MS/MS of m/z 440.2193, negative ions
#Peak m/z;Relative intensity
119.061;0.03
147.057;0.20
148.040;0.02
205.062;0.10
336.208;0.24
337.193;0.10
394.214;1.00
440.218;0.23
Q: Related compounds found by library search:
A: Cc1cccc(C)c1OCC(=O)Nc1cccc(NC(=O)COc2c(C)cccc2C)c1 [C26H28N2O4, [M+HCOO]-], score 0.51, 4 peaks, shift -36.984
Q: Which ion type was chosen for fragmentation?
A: [M+HCOO]-
Q: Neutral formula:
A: C23H29N3O3
Q: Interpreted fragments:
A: 394.214 C23H28N3O3-; 337.193 C21H25N2O2-; 336.208 C21H26N3O-; 205.062 C10H9N2O3-; 147.057 C8H7N2O-
Q: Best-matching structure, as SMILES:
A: CC1(c2ccccc2)CCCN(C(=O)NCc2cccc(OCC(N)=O)c2)CC1
Q: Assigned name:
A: N-{[3-(carbamoylmethoxy)phenyl]methyl}-4-methyl-4-phenylazepane-1-carboxamide
Q: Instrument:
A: Bruker timsTOF Pro 2
Q: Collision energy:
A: stepped 20/40/60 eV
Q: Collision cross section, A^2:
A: 203.1
